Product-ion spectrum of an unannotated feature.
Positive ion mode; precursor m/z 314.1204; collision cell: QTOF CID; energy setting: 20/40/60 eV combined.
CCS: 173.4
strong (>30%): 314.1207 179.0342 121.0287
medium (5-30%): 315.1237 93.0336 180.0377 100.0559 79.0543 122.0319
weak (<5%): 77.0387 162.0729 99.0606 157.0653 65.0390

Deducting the [M+H]+ adduct from the precursor gives 314.1204 - 1.0073 = 313.1131 Da.
How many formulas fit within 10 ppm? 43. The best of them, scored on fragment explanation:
C10H15N7O5 -1.1 ppm, 86%
C15H17F2NO4 +1.8 ppm, 89%
C15H20FNO3S -5.3 ppm, 85%
C14H15N7S +6.9 ppm, 80%
C8H20FN7OS2 -7.5 ppm, 84%
No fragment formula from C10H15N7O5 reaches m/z 100.0559, yet C15H17F2NO4 explains it as C5H7FN+.
Formula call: C15H17F2NO4 | +1.8 ppm | RDBE 7
Consistent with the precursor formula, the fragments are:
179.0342 C9H7O4+, loss of C6H11F2N
162.0729 C7H10F2NO+, loss of C8H8O3
121.0287 C7H5O2+, loss of C8H13F2NO2
100.0559 C5H7FN+, loss of C10H11FO4
93.0336 C6H5O+, loss of C9H13F2NO3
79.0543 C6H7+, loss of C9H11F2NO4
77.0387 C6H5+, loss of C9H13F2NO4; phenyl
Output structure c1(C(=O)N2CCC(C(F)F)CC2)ccc(OCC(=O)O)cc1, formula C15H17F2NO4.
